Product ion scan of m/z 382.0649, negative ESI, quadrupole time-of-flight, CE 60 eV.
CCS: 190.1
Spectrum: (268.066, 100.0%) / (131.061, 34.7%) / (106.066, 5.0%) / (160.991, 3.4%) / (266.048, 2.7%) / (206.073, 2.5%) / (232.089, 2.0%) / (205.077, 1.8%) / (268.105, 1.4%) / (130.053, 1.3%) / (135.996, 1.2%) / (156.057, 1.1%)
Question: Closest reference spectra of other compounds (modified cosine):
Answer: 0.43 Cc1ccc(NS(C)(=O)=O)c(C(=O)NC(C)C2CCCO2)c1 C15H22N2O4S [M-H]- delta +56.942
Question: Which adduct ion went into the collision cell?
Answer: [M-H]-
Question: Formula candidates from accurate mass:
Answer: C17H14ClN7S (+0.5 ppm), C13H13N5O9 (+2.2 ppm), C9H17F3N3O8P (+4.3 ppm), C14H11F6N3O3 (+4.5 ppm), C10H14F5N3O7 (-7.9 ppm); 167 CHNOPSFCl formulas within 10 ppm
Question: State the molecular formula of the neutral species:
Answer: C17H14ClN7S
Question: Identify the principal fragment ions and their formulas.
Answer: 160.991 C8H2ClN2-
Question: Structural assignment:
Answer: Cc1ccc(-n2c(SCc3nnn[nH]3)nnc2-c2cccc(Cl)c2)cc1
